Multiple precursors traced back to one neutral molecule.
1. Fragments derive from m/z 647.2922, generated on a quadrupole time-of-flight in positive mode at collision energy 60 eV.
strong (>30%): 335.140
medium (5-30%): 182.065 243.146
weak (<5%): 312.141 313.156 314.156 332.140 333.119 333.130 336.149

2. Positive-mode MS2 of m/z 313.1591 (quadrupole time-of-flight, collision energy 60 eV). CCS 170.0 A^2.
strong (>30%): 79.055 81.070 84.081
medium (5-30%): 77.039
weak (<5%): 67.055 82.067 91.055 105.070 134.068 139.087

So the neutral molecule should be 312.1515 from 647.2922 as [2M+Na]+, 312.1518 from 313.1591 as [M+H]+.
1. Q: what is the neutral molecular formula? C15H24N2O3S
2. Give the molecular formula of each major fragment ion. from the [M+H]+ precursor, 84.081 C5H10N+, 81.070 C6H9+, 79.055 C6H7+, 77.039 C6H5+
3. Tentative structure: O=C(C1CC1C1CC1)N1CCCC(N2CCCS2(=O)=O)C1
